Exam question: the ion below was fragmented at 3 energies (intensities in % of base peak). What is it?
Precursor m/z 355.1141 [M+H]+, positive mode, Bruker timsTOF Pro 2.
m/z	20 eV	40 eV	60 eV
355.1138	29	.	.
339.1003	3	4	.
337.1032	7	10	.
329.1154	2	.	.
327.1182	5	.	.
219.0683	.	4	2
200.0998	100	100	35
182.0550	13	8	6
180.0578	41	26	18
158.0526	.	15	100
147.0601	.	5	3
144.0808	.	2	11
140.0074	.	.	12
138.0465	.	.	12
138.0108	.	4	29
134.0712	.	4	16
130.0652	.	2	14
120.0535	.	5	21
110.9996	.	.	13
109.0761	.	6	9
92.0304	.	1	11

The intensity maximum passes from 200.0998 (C9H12F2N3+) at low energy to 158.0526 (C6H6F2N3+) at high energy.
1. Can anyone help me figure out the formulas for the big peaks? 200.0998 C9H12F2N3+; 180.0578 C10H11ClN+; 158.0526 C6H6F2N3+; 144.0808 C10H10N+; 138.0465 C6H5FN3+; 138.0108 C7H5ClN+; 134.0712 C7H8N3+; 130.0652 C9H8N+
2. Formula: C16H17ClF2N4O
3. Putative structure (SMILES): Clc1ccccc1N1CCCC(Nc2cnn(CC(F)F)c2)C1=O
